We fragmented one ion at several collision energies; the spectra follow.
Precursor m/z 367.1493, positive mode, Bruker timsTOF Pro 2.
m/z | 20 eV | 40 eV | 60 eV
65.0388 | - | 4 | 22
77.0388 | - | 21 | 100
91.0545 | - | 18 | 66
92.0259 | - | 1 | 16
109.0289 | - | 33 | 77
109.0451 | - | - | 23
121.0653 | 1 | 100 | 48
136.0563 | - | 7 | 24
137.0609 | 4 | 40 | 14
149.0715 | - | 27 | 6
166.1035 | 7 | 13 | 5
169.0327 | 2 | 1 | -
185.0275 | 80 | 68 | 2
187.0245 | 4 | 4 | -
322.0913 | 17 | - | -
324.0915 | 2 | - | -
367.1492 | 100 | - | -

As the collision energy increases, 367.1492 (C18H24FN2O3S+) gives way to 77.0388 (C6H5+) as the dominant ion.
adduct: [M+H]+
formula: C18H23FN2O3S
smiles: CCOc1ccc(S(=O)(=O)NCC(c2cccc(F)c2)N(C)C)cc1
